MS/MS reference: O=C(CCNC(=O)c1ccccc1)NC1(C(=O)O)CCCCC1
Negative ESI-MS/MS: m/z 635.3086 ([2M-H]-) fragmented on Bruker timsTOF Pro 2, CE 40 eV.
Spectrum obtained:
- big peaks: 317.151 [C17H21N2O4-]
- mid-size peaks: 142.088 [C7H12NO2-], 196.098 [C10H14NO3-]
- small peaks: 120.046 [C7H6NO-], 273.161 [C16H21N2O2-]
Collision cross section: 244.8
